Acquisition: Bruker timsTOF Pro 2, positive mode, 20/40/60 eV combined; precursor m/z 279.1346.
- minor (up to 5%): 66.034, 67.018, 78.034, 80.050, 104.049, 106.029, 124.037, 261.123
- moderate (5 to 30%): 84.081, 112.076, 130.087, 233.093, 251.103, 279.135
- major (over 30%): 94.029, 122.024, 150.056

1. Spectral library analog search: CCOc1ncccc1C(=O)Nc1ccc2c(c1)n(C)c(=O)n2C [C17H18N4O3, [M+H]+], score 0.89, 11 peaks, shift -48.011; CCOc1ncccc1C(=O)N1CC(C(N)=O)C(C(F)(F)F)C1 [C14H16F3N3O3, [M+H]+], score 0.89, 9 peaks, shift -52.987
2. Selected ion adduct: [M+H]+
3. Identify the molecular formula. C14H18N2O4
4. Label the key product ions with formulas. 251.103 C12H15N2O4+, 233.093 C12H13N2O3+, 150.056 C8H8NO2+, 130.087 C6H12NO2+, 122.024 C6H4NO2+, 112.076 C6H10NO+, 94.029 C5H4NO+, 84.081 C5H10N+
5. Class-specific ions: 84.081 = tetrahydropyridinium (piperidine type)
6. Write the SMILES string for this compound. CCOc1ncccc1C(=O)N1CCCC(C(=O)O)C1
7. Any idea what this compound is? 1-(2-ethoxypyridine-3-carbonyl)piperidine-3-carboxylic acid
